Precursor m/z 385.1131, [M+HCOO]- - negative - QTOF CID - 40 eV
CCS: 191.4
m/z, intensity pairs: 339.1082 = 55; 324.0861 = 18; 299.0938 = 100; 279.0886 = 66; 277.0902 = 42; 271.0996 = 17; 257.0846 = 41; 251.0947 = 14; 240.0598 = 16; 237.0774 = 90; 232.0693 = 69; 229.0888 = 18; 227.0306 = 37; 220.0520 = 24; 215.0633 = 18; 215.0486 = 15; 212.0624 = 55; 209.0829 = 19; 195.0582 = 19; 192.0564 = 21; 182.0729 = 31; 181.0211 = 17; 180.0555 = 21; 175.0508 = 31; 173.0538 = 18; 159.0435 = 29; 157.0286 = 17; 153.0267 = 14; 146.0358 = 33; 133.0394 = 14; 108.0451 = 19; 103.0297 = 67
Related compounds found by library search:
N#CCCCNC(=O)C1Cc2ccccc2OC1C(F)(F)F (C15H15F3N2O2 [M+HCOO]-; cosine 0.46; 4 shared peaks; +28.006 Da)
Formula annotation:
C15H15F3N4O2
Assign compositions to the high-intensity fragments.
299.0938 C15H12FN4O2-, 279.0886 C15H11N4O2-, 237.0774 C13H9N4O-, 232.0693 C12H8F2N3-, 103.0297 C6H3N2-
Note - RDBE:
9
SMILES:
CC(=O)NC1CCC(C(F)(F)F)N(C(=O)c2ccc(C#N)cn2)C1
Compound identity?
N-[1-(5-cyanopyridine-2-carbonyl)-6-(trifluoromethyl)piperidin-3-yl]acetamide
